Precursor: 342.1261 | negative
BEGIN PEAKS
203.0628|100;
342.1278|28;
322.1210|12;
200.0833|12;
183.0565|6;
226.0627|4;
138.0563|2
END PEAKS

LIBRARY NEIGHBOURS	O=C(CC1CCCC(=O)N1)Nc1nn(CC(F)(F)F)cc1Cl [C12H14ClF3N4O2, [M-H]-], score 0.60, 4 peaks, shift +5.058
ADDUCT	[M-H]-
FORMULA	C18H18FN3O3
FRAGMENTS	322.1210 C18H16N3O3-, 203.0628 C11H8FN2O-, 200.0833 C11H10N3O-, 183.0565 C11H7N2O-
NEUTRAL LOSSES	FH (hydrogen fluoride) to 322.1210
GROUPS	amide; lactam; benzene ring; pyridine; aryl fluoride
SMILES	O=C(CC1CCCC(=O)N1)Nc1ccc(Oc2ccccc2F)nc1
INSTRUMENT	Orbitrap ID-X
COLLISION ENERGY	30% (normalized)
